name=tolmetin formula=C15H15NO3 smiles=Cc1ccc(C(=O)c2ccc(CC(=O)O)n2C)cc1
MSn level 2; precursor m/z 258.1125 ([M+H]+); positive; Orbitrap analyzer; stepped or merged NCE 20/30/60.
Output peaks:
strong (>30%): 119.049 91.054
medium (5-30%): 258.113 109.065
weak (<5%): 166.050 65.038
